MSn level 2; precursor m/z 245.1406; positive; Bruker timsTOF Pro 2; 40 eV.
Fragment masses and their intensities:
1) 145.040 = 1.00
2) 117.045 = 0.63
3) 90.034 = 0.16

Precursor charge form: [M+H]+
Anyone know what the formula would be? C13H16N4O
Please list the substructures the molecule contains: amide, tertiary amine, benzene ring, piperazine, pyrazole
Structure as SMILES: CN1CCN(C(=O)c2ccc3[nH]ncc3c2)CC1
